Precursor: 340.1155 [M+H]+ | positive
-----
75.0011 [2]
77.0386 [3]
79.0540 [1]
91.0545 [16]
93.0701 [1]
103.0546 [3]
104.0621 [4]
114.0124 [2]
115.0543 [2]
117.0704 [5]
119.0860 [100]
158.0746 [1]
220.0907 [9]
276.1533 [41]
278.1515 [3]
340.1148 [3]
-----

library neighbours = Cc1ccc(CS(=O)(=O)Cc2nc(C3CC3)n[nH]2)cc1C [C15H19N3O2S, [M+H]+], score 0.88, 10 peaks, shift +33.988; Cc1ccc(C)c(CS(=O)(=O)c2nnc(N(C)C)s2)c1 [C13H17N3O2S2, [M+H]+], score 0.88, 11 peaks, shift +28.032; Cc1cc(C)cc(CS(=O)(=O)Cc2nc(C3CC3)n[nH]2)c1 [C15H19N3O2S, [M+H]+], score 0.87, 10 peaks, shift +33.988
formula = C15H21N3O2S2
fragments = 119.0860 C9H11+, 117.0704 C9H9+, 104.0621 C8H8+, 103.0546 C8H7+, 91.0545 C7H7+
diagnostic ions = 91.0545 = benzyl/tropylium, 77.0386 = phenyl
smiles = Cc1cccc(C)c1CS(=O)(=O)c1nnc(NCC(C)C)s1
name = 5-[(2,6-dimethylphenyl)methanesulfonyl]-N-(2-methylpropyl)-1,3,4-thiadiazol-2-amine
instrument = Bruker timsTOF Pro 2
collision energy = stepped 20/40/60 eV
ccs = 178.2
